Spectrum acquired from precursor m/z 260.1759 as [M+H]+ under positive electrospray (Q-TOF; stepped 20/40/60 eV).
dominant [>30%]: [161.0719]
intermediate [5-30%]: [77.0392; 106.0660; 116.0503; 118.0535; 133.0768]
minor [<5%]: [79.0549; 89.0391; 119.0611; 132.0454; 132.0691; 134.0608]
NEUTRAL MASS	259.1685
PRECURSOR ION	C15H22N3O+
FRAGMENTS	161.0719 C9H9N2O+, 133.0768 C8H9N2+, 118.0535 C7H6N2+, 79.0549 C6H7+, 77.0392 C6H5+
FORMULA	C15H21N3O
SMILES	C(NCc1c[nH]nc1-c1ccc(C)o1)C1(C)CCC1
NAME	[(1-methylcyclobutyl)methyl]({[3-(5-methylfuran-2-yl)-1H-pyrazol-4-yl]methyl})amine
